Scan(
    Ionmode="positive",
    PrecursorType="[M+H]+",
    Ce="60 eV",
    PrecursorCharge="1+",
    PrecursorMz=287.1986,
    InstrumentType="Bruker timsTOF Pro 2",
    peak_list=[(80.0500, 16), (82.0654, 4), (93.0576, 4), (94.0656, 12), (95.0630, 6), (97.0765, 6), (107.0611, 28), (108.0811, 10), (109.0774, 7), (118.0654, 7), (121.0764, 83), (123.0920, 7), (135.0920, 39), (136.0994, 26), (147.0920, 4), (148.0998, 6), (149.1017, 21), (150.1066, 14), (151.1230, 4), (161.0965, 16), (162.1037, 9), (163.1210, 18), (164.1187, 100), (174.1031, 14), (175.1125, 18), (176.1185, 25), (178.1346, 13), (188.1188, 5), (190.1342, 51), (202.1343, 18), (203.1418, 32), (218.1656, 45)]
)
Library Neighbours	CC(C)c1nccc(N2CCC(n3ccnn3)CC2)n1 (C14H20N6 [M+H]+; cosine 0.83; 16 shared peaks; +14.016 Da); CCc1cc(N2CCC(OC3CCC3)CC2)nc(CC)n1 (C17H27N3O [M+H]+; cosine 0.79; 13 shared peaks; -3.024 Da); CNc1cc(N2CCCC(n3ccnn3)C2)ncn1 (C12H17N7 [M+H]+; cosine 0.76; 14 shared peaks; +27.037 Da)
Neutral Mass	286.1906
Formula	C15H22N6
Fragments	190.1342 C11H16N3+; 164.1187 C9H14N3+; 121.0764 C7H9N2+
Smiles	CCc1cc(N2CCCC(n3ccnn3)C2)nc(CC)n1
Name	2,4-diethyl-6-[3-(1H-1,2,3-triazol-1-yl)piperidin-1-yl]pyrimidine
